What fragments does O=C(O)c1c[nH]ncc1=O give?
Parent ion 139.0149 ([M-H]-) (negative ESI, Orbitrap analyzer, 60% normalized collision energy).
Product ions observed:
| m/z | rel. int. | ion |
|---|---|---|
| 40.0188 | 8 |  |
| 41.0028 | 100 |  |
| 41.9981 | 4 |  |
| 50.0031 | 31 |  |
| 65.9980 | 16 |  |
| 68.0136 | 28 |  |
| 95.0245 | 74 | C4H3N2O- |
